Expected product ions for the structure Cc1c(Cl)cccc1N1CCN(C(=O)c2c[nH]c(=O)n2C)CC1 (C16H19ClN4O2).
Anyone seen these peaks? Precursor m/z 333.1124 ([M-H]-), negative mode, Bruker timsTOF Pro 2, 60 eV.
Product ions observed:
strong (>30%): 97.041 [C4H5N2O-] 108.032
medium (5-30%): 82.017 95.025 [C4H3N2O-] 96.034 109.004 [C4HN2O2-] 137.033 164.047 [C7H6N3O2-]
weak (<5%): 83.025 [C3H3N2O-] 95.028 110.019 120.022 123.056 134.036 [C6H4N3O-] 138.041 140.025
Collision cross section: 187.8
